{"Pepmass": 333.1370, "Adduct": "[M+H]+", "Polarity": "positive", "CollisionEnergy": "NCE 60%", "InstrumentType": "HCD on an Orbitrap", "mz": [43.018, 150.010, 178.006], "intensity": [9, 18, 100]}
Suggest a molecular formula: C18H21ClN2O2
The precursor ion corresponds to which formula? C18H22ClN2O2+
Major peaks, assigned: 178.006 C9H5ClNO+; 150.010 C8H5ClN+
Rings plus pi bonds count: 9
SMILES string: Cc1onc(-c2ccccc2Cl)c1C(=O)N1CC(C)CC(C)C1
